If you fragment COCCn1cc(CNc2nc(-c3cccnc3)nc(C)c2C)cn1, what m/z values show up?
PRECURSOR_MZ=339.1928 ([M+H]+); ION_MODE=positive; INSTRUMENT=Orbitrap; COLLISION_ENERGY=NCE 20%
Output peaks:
(70.0649 14)
(113.0711 4) C5H9N2O+
(139.0864 68) C7H11N2O+
(140.1067 19)
(163.0863 3)
(168.1017 14)
(213.1134 5) C12H13N4+
(339.1924 100) C18H23N6O+
